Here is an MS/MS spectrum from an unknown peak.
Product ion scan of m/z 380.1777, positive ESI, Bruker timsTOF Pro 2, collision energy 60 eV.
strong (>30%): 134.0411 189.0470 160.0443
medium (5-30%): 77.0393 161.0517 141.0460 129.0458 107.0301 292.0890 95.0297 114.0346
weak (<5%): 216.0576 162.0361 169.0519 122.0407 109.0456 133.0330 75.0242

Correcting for [M+H]+, the parent compound comes out at 380.1777 - 1.0073 = 379.1704 Da.
Elemental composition C22H22FN3O2 (+2.2 ppm, RDBE 13), picked from 78 formulas within 10 ppm.
Observed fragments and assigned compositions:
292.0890 C17H11FN3O+, loss of C5H12O
216.0576 C11H7FN3O+, loss of C11H16O
189.0470 C10H6FN2O+, loss of C12H17NO
161.0517 C9H6FN2+, loss of C13H17NO2
160.0443 C9H5FN2+, loss of C13H18NO2
95.0297 C6H4F+, loss of C16H19N3O2
Best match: CC(C)C(C)N(C(=O)c1nn(-c2ccc(F)cc2)ccc1=O)c1ccccc1 [C22H22FN3O2]
